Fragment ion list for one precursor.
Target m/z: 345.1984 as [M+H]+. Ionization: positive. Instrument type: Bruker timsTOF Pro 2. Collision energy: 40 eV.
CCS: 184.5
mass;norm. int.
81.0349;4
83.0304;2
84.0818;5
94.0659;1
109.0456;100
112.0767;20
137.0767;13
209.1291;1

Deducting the [M+H]+ adduct from the precursor gives 345.1984 - 1.0073 = 344.1911 Da.
Elemental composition C20H25FN2O2 (+3.2 ppm, RDBE 9), picked from 39 formulas within 10 ppm.
Product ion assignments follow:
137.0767 C9H10F+, loss of C11H16N2O2
112.0767 C6H10NO+, loss of C14H16FNO
109.0456 C7H6F+, loss of C13H20N2O2; fluorobenzyl
84.0818 C5H10N+, loss of C15H16FNO2; tetrahydropyridinium (piperidine type)
Fragments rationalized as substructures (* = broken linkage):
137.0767 *C(CC)c1ccc(F)cc1
112.0767 *C(=O)C1CCN(*)CC1
109.0456 *C(*)c1ccc(F)cc1
84.0818 *C1CCN(*)CC1
This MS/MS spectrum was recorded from CCC(c1ccc(F)cc1)N1CCC(C(=O)NCc2ccco2)CC1, which has the formula C20H25FN2O2.
